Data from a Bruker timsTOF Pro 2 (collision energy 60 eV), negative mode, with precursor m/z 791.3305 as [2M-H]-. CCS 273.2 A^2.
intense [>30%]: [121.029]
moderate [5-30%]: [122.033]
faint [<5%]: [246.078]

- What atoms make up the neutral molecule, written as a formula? C22H24N2O5
- Inferred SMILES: COc1ccc(C)cc1N1CC(C(=O)N2CCOc3cc(O)ccc3C2)CC1=O
- Identity: 4-(8-hydroxy-2,3,4,5-tetrahydro-1,4-benzoxazepine-4-carbonyl)-1-(2-methoxy-5-methylphenyl)pyrrolidin-2-one
